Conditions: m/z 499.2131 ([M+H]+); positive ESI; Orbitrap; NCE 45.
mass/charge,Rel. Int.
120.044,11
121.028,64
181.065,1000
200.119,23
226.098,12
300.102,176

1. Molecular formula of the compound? C32H26N4O2
2. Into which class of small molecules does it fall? Anilides
3. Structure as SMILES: Cc1nc2c([nH]1)CCN(C(=O)c1ccc(NC(=O)c3ccccc3-c3ccccc3)cc1)c1ccccc1-2
4. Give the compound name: Conivaptan
